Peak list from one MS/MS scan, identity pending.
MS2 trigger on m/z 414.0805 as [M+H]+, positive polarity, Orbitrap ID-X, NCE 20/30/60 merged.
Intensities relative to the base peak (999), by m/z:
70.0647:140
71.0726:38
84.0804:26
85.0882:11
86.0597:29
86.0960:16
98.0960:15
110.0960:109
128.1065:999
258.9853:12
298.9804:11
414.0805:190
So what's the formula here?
C18H21Cl2N3O2S
Can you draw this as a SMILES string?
CC1CN(CC(=O)Nc2ncc(Cc3ccc(Cl)cc3Cl)s2)CC(C)O1
Compound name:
N-[5-[(2,4-dichlorophenyl)methyl]-1,3-thiazol-2-yl]-2-(2,6-dimethylmorpholin-4-yl)acetamide
